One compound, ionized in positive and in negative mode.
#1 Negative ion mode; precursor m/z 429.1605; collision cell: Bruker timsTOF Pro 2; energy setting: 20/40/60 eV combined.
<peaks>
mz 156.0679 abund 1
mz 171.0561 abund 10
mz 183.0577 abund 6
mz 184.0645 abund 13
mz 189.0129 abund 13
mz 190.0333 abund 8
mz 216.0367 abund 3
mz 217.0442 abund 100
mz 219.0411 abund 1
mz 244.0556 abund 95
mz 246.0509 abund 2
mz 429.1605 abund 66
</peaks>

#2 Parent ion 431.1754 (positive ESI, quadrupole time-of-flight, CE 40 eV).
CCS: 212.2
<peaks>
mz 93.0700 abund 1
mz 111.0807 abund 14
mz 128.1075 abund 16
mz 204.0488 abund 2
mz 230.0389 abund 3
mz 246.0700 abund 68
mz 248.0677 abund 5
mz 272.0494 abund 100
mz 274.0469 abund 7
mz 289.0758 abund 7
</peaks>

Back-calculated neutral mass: 430.1678 from 429.1605 as [M-H]-; 430.1681 from 431.1754 as [M+H]+.
Proposed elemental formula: C21H26N4O4S
Key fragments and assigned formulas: from the [M-H]- precursor, 244.0556 C12H10N3OS-, 217.0442 C11H9N2OS-
Output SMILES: O=C1CCc2cc(-c3csc(NC(=O)NC(C)C4(OC)CCOCC4)n3)ccc2N1
